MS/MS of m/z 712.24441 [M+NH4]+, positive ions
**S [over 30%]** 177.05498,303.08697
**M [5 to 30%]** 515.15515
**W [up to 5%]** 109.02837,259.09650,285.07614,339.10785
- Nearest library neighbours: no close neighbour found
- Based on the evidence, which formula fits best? C32H38O17
- What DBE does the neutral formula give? 14
- Biosynthetic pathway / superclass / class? Shikimates and Phenylpropanoids; Phenylpropanoids (C6-C3)
- Structure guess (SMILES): C1(CO)OC(OC2(CO)OC(COC(=O)C=Cc3ccc(O)c(OC)c3)C(O)C2OC(=O)C=Cc2ccc(O)c(OC)c2)C(O)C(O)C1O
- Which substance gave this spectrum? helonioside A
- Best-documented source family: Smilacaceae
- Instrument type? Orbitrap ID-X
- CE: NCE 20
